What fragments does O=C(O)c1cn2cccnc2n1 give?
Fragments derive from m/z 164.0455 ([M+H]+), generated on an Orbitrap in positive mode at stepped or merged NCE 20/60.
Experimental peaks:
high [30-100%]: m/z 164.045
mid [5-30%]: m/z 56.049,64.018,118.040
low [0-5%]: m/z 41.039,81.045,82.029,91.029,109.040
